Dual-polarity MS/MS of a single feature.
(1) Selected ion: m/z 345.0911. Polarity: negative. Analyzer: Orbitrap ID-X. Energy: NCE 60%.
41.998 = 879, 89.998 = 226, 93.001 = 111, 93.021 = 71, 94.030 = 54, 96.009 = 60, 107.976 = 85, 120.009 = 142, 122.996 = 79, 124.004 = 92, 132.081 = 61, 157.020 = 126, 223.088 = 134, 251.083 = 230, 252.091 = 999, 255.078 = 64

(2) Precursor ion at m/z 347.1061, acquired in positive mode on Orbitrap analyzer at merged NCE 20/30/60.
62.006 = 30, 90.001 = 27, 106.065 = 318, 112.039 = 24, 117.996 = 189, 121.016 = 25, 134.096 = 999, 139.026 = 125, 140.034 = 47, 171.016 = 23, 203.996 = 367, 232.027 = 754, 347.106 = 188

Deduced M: 346.0984 from 345.0911 as [M-H]-, 346.0988 from 347.1061 as [M+H]+.
{"formula": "C17H18N2O4S", "fragments": "from the [M-H]- precursor, 252.091 C15H12N2O2-; 251.083 C15H11N2O2-; 120.009 C6H2NO2-; 89.998 C5NO-; 41.998 CNO-", "smiles": "CCS(=O)(=O)c1c[nH]c(=O)c(C(=O)N2CCCc3ccccc32)c1"}
